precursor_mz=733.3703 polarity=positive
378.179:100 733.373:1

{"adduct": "[2M+Na]+", "formula": "C20H25N3O3", "precursor_ion": "C40H50N6NaO6+", "fragments": "378.179 C20H25N3NaO3+", "instrument": "Bruker timsTOF Pro 2", "collision_energy": "stepped 20/40/60 eV", "ccs": "279.3"}
